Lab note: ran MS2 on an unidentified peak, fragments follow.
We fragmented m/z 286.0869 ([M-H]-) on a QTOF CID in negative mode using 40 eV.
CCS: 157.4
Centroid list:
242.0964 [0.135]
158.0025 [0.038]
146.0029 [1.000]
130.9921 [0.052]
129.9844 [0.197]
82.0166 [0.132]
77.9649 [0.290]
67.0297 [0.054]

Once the [M-H]- adduct is accounted for, M = 286.0869 + 1.0073 = 287.0942 Da.
How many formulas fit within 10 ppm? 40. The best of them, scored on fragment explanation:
C11H17N3O4S +0.7 ppm, 100%
C10H15FN5O2P -2.0 ppm, 85%
C8H18FN3O5S -3.3 ppm, 98%
C8H15F2N3O6 +4.5 ppm, 85%
C9H16F3N3O2S +9.2 ppm, 100%
Coverage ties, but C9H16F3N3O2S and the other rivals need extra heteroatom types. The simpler C11H17N3O4S is right (+0.7 ppm; RDBE 5).
Reading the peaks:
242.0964 C10H16N3O2S-, loss of carbon dioxide (CO2)
158.0025 C4H4N3O2S-, loss of C7H12O2
146.0029 C3H4N3O2S-, loss of C8H12O2
130.9921 C3H3N2O2S-, loss of C8H13NO2
129.9844 C3H2N2O2S-, loss of C8H14NO2
77.9649 NO2S-, loss of C11H16N2O2
67.0297 C3H3N2-, loss of C8H13NO4S
Each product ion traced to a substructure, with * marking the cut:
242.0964 *C1(C(C)C)CCN(S(=O)(=O)c2c[nH]cn2)C1
146.0029 *N(*)S(=O)(=O)c1c[nH]cn1
130.9921 *S(=O)(=O)c1c[nH]cn1
129.9844 *S(=O)(=O)c1c[nH]cn1
Taken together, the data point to CC(C)C1(C(=O)O)CCN(S(=O)(=O)c2c[nH]cn2)C1 (C11H17N3O4S).
